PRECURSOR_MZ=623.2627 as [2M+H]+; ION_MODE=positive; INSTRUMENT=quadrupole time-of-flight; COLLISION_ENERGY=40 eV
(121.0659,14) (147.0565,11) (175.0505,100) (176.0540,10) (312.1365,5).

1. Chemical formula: C17H17N3O3
2. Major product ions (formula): 175.0505 C9H7N2O2+; 147.0565 C8H7N2O+; 121.0659 C8H9O+
3. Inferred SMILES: COc1cccc(CNC(=O)Cn2ccc(C)c(C#N)c2=O)c1
4. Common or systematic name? 2-(3-cyano-4-methyl-2-oxo-1,2-dihydropyridin-1-yl)-N-[(3-methoxyphenyl)methyl]acetamide
